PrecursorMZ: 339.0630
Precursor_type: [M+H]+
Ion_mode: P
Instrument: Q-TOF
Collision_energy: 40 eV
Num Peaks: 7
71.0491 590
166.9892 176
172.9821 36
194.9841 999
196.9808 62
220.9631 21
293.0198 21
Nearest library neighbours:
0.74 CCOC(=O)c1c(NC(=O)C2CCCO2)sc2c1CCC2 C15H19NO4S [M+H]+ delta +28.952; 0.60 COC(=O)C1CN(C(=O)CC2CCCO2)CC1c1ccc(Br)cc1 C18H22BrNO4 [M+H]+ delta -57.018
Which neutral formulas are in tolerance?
C10H18F3O5PS (-2.2 ppm), C12H13F3N2O4S (+2.7 ppm), C12H17Cl2FN4S (+6.6 ppm), C13H14F4N2S2 (+6.7 ppm), C12H19ClN2O3S2 (+9.4 ppm); 129 CHNOPSFCl formulas within 10 ppm
What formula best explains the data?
C12H13F3N2O4S
Looking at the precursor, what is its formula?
C12H14F3N2O4S+
What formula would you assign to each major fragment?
194.9841 C5H2F3N2OS+; 166.9892 C4H2F3N2S+; 71.0491 C4H7O+
Unsaturation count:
6
SMILES:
CCOC(=O)c1nc(NC(=O)C2CCCO2)sc1C(F)(F)F
